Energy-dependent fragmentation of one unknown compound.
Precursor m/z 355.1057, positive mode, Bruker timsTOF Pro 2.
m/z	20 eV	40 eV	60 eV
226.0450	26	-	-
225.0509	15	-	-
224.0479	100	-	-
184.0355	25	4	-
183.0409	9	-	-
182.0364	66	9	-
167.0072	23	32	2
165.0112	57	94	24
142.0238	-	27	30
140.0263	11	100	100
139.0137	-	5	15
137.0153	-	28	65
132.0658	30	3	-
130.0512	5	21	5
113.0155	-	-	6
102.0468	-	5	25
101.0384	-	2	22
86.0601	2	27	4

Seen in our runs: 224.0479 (C11H11ClNO2+) tops the low-energy scan, 140.0263 (C7H7ClN+) tops the high-energy scan.
{"adduct": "[M+H]+", "formula": "C16H19ClN2O5", "smiles": "CC(=O)NC(CC(=O)N1CCOCC1C(=O)O)c1ccc(Cl)cc1"}
